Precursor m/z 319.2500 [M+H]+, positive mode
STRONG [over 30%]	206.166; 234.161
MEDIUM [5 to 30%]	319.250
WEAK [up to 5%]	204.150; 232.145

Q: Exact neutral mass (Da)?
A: 318.2420
Q: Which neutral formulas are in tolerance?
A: C15H31FN4O2 (-1.2 ppm), C18H30N4O (+2.4 ppm), C16H35N2O2P (-2.8 ppm), C17H34O5 (+6.6 ppm), C11H27FN10 (+7.2 ppm); 8 CHNOPSFCl formulas within 10 ppm
Q: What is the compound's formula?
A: C18H30N4O
Q: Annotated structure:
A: Cc1nc(NC(C)C(=O)N2CCCCC2)nc(C)c1CC(C)C
Q: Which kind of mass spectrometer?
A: Bruker timsTOF Pro 2
Q: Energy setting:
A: 20 eV
Q: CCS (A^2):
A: 184.1
